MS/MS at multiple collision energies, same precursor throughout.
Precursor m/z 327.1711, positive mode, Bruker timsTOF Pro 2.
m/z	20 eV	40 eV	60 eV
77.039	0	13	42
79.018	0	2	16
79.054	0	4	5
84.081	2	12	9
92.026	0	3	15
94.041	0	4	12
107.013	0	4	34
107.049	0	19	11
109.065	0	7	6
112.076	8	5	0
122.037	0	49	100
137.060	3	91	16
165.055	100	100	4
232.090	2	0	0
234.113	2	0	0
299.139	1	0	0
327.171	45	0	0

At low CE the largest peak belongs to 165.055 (C9H9O3+); by high CE, 122.037 (C7H6O2+) is largest.
Adduct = [M+H]+
Fragments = 165.055 C9H9O3+, 137.060 C8H9O2+, 122.037 C7H6O2+, 107.049 C7H7O+, 94.041 C6H6O+, 92.026 C6H4O+, 79.018 C5H3O+, 77.039 C6H5+
Formula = C19H22N2O3
Smiles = N(c1ccccc1)C1CCN(C(=O)c2cc(OC)cc(OC)c2)C1
